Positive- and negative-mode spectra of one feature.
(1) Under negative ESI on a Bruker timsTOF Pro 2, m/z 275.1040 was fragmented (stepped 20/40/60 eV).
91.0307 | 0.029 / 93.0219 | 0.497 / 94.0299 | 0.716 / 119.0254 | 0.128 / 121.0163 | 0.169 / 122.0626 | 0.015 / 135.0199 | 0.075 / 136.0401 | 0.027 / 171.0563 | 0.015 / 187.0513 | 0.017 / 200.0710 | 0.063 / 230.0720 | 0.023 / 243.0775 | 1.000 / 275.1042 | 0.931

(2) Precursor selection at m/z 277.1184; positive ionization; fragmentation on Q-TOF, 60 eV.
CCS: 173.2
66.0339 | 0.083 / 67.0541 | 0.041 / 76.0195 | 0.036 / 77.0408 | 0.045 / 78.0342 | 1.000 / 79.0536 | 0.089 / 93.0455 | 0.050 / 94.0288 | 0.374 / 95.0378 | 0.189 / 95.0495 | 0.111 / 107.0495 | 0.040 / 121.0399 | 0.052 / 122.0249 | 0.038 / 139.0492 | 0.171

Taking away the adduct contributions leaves 276.1113 from 275.1040 as [M-H]-; 276.1111 from 277.1184 as [M+H]+.
- Molecular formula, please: C14H16N2O4
- Fragment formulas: from the [M-H]- precursor, 243.0775 C13H11N2O3-; 121.0163 C6H3NO2-; 119.0254 C6H3N2O-; 94.0299 C5H4NO-; 93.0219 C5H3NO-
- Name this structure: 6-hydroxy-N-[2-methoxy-1-(5-methylfuran-2-yl)ethyl]pyridine-3-carboxamide
- Elucidated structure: COCC(NC(=O)c1ccc(O)nc1)c1ccc(C)o1
